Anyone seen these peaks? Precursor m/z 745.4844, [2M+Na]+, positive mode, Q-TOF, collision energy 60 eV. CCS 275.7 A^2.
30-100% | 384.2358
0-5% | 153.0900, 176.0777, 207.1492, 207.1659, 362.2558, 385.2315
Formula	C19H31N5O2
Smiles	CCC(C)C(NC(C)=O)C(=O)N1CCn2c(C3CCCC3)nnc2C1C
